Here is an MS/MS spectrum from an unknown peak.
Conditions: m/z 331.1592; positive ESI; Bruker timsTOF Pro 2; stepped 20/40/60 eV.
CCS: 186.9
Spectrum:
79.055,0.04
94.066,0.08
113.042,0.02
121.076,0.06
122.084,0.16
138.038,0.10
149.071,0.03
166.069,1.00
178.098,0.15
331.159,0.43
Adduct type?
[M+H]+
Write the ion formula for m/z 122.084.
C7H10N2+
Give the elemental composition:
C17H22N4OS
Groups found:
amide, aniline nitrogen, pyridine, thiazole
Output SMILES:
CN(C)c1cc(C(=O)NCCc2nc3c(s2)CCCC3)ccn1
